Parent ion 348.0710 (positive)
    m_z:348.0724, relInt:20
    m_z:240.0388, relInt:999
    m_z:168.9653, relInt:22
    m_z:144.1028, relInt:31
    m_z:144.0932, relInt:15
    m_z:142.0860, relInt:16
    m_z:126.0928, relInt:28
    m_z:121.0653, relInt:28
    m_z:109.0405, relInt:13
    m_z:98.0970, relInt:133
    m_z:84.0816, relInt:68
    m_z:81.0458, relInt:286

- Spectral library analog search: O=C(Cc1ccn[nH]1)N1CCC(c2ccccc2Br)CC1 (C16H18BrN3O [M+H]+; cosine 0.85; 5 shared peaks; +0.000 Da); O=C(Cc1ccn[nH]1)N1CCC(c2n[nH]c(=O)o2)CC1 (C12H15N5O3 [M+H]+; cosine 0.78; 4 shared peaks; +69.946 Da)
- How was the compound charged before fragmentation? [M+H]+
- Composition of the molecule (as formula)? C16H18BrN3O
- Annotate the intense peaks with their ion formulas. 240.0388 C11H15BrN+; 98.0970 C6H12N+; 81.0458 C4H5N2+
- Product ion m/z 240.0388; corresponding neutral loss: C5H4N2O
- Equivalents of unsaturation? 9
- Key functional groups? amide, benzene ring, piperidine, pyrazole, aryl bromide
- SMILES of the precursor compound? O=C(Cc1ccn[nH]1)N1CCC(c2ccc(Br)cc2)CC1
- Instrument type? Bruker timsTOF Pro 2
- Collision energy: 40 eV
- CCS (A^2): 179.0
